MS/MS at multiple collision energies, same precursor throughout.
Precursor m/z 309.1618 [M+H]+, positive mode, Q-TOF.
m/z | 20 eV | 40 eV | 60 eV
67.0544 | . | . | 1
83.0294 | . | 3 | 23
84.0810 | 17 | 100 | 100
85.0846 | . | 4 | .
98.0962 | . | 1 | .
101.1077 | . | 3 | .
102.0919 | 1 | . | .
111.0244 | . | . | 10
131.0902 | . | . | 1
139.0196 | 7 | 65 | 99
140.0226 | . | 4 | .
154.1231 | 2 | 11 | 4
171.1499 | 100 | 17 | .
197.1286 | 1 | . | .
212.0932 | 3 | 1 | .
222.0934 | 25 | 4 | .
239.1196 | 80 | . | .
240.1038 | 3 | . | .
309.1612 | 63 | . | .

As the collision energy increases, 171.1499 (C9H19N2O+) gives way to 84.0810 (C5H10N+) as the dominant ion.
FORMULA	C16H21FN2O3
SMILES	CC(C)C(=O)NC1CCCN(C(=O)c2c(O)cccc2F)C1
